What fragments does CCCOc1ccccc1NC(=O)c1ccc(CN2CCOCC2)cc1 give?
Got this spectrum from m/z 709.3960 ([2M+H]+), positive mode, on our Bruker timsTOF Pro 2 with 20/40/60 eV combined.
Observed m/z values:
m/z | relative abundance | assignment
---: | ---: | ---:
91.054 | 3 | C7H7+
208.077 | 3 | C14H10NO+
240.139 | 7 | C16H18NO+
268.134 | 32 | C17H18NO2+
355.203 | 100 | C21H27N2O3+
